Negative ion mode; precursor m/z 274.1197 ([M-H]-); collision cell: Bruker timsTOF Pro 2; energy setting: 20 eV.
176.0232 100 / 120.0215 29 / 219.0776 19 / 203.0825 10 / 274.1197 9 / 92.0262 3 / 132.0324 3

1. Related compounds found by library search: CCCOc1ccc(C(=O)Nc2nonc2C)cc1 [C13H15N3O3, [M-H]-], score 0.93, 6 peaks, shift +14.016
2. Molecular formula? C14H17N3O3
3. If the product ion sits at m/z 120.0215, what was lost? C9H14O2
4. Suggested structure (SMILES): CCc1nonc1NC(=O)c1ccc(OC(C)C)cc1
